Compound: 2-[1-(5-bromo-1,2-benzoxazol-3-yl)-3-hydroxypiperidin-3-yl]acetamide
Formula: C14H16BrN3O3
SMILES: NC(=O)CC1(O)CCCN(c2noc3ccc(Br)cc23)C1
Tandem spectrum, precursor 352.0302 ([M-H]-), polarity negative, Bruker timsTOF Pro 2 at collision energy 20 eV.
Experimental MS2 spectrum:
195.940 100
264.962 50
292.994 9
352.031 6
